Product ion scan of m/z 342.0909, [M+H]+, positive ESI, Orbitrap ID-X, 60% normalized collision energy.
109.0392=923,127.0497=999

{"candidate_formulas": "C9H17ClFN7O2S (-0.2 ppm), C17H15N3O3S (+0.6 ppm), C15H17FNO5P (+2.3 ppm), C14H19ClF3NOS (+2.4 ppm), C10H18ClFN5O3P (+4.8 ppm); 45 CHNOPSFCl formulas within 5 ppm", "formula": "C17H15N3O3S", "fragments": "109.0392 C5H5N2O+", "groups": "ester, amide, methoxy, benzene ring, thiophene, pyrazole", "smiles": "COC(=O)c1sc(-c2ccccc2)cc1NC(=O)c1ccn(C)n1"}
